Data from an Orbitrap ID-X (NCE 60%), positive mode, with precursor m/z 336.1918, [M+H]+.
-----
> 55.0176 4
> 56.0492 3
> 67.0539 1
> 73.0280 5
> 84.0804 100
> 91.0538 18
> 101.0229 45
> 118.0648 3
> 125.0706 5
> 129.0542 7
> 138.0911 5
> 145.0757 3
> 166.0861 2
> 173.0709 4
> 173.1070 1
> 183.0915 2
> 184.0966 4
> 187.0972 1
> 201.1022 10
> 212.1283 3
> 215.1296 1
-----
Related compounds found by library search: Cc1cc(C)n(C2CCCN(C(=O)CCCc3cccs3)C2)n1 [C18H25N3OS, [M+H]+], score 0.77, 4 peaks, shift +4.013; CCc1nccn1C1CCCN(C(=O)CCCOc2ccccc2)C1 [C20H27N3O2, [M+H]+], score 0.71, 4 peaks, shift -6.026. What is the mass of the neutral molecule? 335.1845. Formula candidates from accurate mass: C17H25N3O4 (+0.1 ppm), C15H27F2N3OS (+0.7 ppm), C14H26FN3O5 (-3.4 ppm); 14 CHNOPSFCl formulas within 5 ppm. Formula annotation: C17H25N3O4. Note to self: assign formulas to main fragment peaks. 129.0542 C6H9O3+; 125.0706 C6H9N2O+; 101.0229 C4H5O3+; 84.0804 C5H10N+; 73.0280 C3H5O2+. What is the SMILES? CCOC(=O)CCC(=O)N1CCCC(Oc2nc(C)cc(C)n2)C1.
